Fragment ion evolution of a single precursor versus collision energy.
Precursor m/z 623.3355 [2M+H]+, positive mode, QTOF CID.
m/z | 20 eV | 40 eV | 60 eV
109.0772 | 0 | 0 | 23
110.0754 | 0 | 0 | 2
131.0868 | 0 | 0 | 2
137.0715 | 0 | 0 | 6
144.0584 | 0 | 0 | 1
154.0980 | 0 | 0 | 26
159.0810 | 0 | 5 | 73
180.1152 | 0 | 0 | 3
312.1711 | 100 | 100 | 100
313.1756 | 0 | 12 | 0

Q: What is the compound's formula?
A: C18H21N3O2
Q: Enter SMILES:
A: Cc1n[nH]c(C)c1CC(=O)NC(C)c1oc2ccccc2c1C
